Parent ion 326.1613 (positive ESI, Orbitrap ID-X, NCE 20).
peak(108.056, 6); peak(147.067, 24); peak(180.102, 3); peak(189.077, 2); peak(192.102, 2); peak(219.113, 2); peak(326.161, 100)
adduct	[M+H]+
candidate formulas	C17H19N5O2 (+0.5 ppm), C9H20F5N5O2 (+0.9 ppm), C9H23N7O4S (+2.5 ppm), C12H19F4N5O (+4.5 ppm), C16H23NO6 (+4.6 ppm); 15 CHNOPSFCl formulas within 5 ppm
formula	C17H19N5O2
smiles	COc1ccc(NC(=O)CCNc2cnc3cnccn23)c(C)c1
name	3-({IMIDAZO[1,2-A]PYRAZIN-3-YL}AMINO)-N-(4-METHOXY-2-METHYLPHENYL)PROPANAMIDE
